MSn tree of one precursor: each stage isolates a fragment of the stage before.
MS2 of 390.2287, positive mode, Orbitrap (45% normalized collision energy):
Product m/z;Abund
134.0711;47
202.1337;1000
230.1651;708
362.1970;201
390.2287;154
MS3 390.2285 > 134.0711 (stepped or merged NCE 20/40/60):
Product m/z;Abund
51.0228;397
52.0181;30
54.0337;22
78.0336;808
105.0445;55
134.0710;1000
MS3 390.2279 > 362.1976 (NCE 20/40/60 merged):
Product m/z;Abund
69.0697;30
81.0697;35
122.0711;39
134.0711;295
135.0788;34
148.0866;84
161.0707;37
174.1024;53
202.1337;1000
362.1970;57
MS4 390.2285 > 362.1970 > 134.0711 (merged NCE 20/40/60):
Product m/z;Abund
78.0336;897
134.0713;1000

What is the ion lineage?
C23H28N5O+ -(C16H20N2O)-> C7H8N3+
C23H28N5O+ -(C2H4)-> C21H24N5O+ -(C14H16N2O)-> C7H8N3+
adduct: [M+H]+
formula: C23H27N5O
smiles: Cc1nc2ccccc2c(=O)n1CC1CCN(c2cc(C3CCC3)ncn2)CC1
